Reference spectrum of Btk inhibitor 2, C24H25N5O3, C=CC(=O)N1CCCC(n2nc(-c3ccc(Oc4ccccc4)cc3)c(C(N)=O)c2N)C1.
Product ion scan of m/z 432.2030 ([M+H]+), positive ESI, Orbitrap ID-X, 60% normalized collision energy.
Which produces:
278.093:6,185.058:3,138.091:34,84.080:100,84.044:4,56.049:3,55.018:8
